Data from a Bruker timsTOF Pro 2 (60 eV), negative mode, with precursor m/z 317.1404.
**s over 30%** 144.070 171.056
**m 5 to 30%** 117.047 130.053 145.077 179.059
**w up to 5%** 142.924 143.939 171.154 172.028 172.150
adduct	[M-H]-
formula	C19H18N4O
groups	amide, benzene ring, pyridine, indole, imidazole
smiles	Cc1cc2cc(NC(=O)Cc3cn4cccc(C)c4n3)ccc2[nH]1
